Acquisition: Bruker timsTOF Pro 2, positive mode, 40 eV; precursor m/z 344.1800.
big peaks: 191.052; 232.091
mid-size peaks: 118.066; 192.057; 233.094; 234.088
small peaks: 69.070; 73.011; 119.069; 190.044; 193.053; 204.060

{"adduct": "[M+H]+", "neutral_mass": "343.1718", "precursor_ion": "C19H26N3OS+", "fragments": "232.091 C12H14N3S+, 69.070 C5H9+", "formula": "C19H25N3OS", "rdbe": "9", "groups": "thioether, benzene ring", "smiles": "C=CCn1c(SC2CC(C)OC(C)C2)nnc1-c1cccc(C)c1", "name": "3-[(2,6-dimethyloxan-4-yl)sulfanyl]-5-(3-methylphenyl)-4-(prop-2-en-1-yl)-4H-1,2,4-triazole"}
